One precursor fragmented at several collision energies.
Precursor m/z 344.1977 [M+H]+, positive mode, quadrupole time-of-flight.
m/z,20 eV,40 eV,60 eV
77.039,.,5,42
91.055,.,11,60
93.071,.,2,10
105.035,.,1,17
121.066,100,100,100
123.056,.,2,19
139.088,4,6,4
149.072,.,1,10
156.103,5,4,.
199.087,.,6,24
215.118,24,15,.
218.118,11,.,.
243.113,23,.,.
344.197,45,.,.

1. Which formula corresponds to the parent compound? C19H25N3O3
2. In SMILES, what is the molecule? COc1c(C2CCCN2C(=O)C(OC)c2ccccc2)c(C)nn1C
